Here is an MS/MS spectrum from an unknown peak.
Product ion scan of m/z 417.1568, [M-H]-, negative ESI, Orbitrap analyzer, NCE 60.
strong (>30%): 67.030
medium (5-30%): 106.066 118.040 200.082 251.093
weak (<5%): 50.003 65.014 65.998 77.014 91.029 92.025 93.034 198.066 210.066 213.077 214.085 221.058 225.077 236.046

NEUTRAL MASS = 418.1641
PRECURSOR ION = C23H21N4O4-
FORMULA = C23H22N4O4
GROUPS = carboxylic acid; amide; benzene ring; pyrazole
SMILES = c1nn2c(c1C(=O)Nc1cccc(C)c1)NC(C(=O)O)=CC2c1ccccc1OCC
